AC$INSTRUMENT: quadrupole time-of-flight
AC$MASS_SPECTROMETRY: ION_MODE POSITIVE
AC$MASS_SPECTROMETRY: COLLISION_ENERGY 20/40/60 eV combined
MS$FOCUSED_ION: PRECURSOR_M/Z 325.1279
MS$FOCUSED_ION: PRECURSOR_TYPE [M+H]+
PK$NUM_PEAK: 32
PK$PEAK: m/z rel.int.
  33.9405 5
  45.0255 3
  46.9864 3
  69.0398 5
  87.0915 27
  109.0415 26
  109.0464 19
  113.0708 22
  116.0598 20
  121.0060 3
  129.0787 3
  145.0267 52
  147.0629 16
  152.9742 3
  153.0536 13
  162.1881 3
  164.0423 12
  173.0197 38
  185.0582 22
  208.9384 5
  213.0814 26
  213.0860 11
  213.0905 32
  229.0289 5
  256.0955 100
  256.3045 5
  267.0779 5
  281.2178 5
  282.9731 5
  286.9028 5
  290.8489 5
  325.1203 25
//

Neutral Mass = 324.1198
Formula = C15H15F3N4O
Rdbe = 9
Groups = amide; benzene ring; piperidine; aryl fluoride
Smiles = Fc1cc(C(=O)N2CCC(n3ccnn3)CC2)ccc1C(F)F
Name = 1-[4-(difluoromethyl)-3-fluorobenzoyl]-4-(1H-1,2,3-triazol-1-yl)piperidine
